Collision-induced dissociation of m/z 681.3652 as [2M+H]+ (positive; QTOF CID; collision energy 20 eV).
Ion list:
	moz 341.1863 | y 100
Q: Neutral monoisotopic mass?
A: 340.1787
Q: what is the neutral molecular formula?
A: C20H24N2O3
Q: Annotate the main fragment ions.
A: 341.1863 C20H25N2O3+
